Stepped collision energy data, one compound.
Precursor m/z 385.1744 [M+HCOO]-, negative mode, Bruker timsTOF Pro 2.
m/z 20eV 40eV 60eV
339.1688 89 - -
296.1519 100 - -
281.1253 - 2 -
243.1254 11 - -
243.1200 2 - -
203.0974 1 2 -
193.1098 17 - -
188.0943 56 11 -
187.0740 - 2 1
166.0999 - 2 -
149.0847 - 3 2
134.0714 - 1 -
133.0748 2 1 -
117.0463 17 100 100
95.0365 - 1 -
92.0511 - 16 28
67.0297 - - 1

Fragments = 339.1688 C16H19N8O-; 193.1098 C9H13N4O-; 188.0943 C9H10N5-; 92.0511 C6H6N-
Formula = C16H20N8O
Smiles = CC(NC(=O)NCCCn1cccn1)c1nnnn1-c1ccccc1
